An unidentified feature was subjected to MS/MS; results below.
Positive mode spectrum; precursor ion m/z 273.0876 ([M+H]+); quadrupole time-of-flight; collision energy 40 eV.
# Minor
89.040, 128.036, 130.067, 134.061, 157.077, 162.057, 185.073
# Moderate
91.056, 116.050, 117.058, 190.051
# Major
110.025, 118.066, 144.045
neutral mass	272.0797
precursor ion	C14H13N2O4+
fragments	190.051 C10H8NO3+; 144.045 C9H6NO+; 134.061 C8H8NO+; 118.066 C8H8N+; 117.058 C8H7N+; 116.050 C8H6N+; 110.025 C5H4NO2+; 91.056 C7H7+
diagnostic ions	91.056 = benzyl/tropylium
formula	C14H12N2O4
rdbe	10
groups	carboxylic acid; amide; benzene ring
smiles	Cc1cc(C(=O)N2CC(C(=O)O)c3ccccc32)no1
